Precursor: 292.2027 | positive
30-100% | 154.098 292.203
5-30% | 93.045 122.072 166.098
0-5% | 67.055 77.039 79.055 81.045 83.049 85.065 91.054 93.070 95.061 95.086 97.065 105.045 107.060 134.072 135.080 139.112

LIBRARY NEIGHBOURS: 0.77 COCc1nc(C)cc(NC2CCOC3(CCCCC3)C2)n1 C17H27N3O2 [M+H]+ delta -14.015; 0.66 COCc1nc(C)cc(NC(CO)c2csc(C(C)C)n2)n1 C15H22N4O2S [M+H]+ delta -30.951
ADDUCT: [M+H]+
FORMULA: C16H25N3O2
FRAGMENTS: 166.098 C8H12N3O+; 154.098 C7H12N3O+; 122.072 C6H8N3+
SMILES: COCc1nc(C)cc(NC(C2CC2)C2CCCCO2)n1
NAME: N-[cyclopropyl(oxan-2-yl)methyl]-2-(methoxymethyl)-6-methylpyrimidin-4-amine
INSTRUMENT: Bruker timsTOF Pro 2
COLLISION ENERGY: 20/40/60 eV combined
CCS: 177.3
